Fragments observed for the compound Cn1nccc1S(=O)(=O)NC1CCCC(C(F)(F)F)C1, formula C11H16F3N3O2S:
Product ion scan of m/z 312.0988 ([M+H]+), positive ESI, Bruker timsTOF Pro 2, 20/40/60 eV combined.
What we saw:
79.980	6	H2NO2S+
81.045	4	C4H5N2+
82.052	2	C4H6N2+
83.060	57	C4H7N2+
145.007	4	C4H5N2O2S+
162.033	43	C4H8N3O2S+
312.099	100	C11H17F3N3O2S+
CCS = 167.5
